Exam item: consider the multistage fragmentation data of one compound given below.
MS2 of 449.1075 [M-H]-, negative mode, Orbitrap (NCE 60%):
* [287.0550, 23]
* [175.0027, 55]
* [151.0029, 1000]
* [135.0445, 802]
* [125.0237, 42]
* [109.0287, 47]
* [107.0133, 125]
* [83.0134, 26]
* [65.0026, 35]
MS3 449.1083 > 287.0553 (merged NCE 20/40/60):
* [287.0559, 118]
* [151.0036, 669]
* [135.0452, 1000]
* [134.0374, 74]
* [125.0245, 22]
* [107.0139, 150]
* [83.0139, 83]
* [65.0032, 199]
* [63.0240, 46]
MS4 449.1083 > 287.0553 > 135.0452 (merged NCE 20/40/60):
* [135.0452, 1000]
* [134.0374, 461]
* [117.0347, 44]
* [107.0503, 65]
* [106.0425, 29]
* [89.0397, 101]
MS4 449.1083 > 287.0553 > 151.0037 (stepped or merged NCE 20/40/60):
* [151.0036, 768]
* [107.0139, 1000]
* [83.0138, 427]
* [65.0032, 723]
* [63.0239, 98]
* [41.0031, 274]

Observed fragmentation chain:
C21H21O11- -(C6H10O5)-> C15H11O6- -(C7H4O4)-> C8H7O2-
C21H21O11- -(C6H10O5)-> C15H11O6- -(C8H8O2)-> C7H3O4-
Question: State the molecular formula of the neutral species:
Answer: C21H22O11
Question: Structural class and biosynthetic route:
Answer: Shikimates and Phenylpropanoids > Flavonoids
Question: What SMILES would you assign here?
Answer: O=C1CC(c2ccc(O)c(O)c2)Oc2cc(OC3OC(CO)C(O)C(O)C3O)cc(O)c21
Question: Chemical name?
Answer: Eriodictyol-7-O-glucoside
